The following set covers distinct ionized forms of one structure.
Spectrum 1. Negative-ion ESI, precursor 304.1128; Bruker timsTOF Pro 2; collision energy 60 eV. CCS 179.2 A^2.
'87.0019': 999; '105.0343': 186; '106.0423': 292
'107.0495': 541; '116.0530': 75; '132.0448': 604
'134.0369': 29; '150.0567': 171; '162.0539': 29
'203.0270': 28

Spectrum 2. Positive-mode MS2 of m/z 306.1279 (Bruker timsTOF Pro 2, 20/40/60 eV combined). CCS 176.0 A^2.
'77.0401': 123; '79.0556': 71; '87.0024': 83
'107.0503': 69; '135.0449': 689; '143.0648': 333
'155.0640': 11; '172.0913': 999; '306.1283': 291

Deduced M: 305.1201 from 304.1128 as [M-H]-; 305.1206 from 306.1279 as [M+H]+.
{"formula": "C15H19N3O2S", "fragments": "from the [M-H]- precursor, 150.0567 C8H8NO2-, 132.0448 C8H6NO-, 107.0495 C7H7O-, 105.0343 C7H5O-, 87.0019 C2H3N2S-", "name": "N-[(5-tert-butyl-1,3,4-thiadiazol-2-yl)methyl]-2-hydroxy-3-methylbenzamide", "smiles": "Cc1cccc(C(=O)NCc2nnc(C(C)(C)C)s2)c1O"}
